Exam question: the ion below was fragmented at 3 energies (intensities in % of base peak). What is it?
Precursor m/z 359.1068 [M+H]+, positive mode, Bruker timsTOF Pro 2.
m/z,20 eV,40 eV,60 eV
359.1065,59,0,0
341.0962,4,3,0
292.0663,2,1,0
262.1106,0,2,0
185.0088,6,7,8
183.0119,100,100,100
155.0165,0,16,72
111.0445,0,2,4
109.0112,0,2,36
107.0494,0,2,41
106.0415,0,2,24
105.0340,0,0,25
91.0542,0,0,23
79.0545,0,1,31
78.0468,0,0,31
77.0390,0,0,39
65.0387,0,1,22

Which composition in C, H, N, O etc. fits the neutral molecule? C18H18N2O4S
SMILES: CS(=O)(=O)c1cccc(C(=O)Nc2cccc(OCCCC#N)c2)c1
